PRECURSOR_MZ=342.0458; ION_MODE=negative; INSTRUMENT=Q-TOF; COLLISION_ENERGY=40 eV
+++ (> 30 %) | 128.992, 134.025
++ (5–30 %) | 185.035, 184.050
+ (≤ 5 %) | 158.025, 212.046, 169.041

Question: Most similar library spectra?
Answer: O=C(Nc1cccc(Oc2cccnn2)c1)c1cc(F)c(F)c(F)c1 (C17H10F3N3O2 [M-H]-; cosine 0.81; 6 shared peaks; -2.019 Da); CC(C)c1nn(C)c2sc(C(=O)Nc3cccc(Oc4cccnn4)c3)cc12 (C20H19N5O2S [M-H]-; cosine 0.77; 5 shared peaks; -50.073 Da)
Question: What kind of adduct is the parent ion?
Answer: [M-H]-
Question: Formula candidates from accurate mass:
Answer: C14H12ClF2N3O3 (-1.3 ppm), C17H11ClFN3O2 (+2.0 ppm), C13H13NO10 (-2.5 ppm); 106 CHNOPSFCl formulas within 10 ppm
Question: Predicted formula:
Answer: C17H11ClFN3O2
Question: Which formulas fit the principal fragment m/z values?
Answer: 212.046 C11H6N3O2-, 184.050 C10H6N3O-, 134.025 C7H4NO2-, 128.992 C6H3ClF-
Question: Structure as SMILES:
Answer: O=C(Nc1cccc(Oc2cccnn2)c1)c1cc(Cl)ccc1F
